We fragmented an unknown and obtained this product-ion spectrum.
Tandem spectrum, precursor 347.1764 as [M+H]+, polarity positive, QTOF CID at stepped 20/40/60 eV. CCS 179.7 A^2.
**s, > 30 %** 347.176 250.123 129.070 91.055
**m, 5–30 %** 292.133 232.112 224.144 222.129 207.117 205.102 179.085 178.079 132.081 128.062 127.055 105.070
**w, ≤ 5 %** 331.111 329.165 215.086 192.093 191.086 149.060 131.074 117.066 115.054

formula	C22H22N2O2
smiles	C#CCNC(=O)CC(=O)N1CCc2ccccc2C1Cc1ccccc1
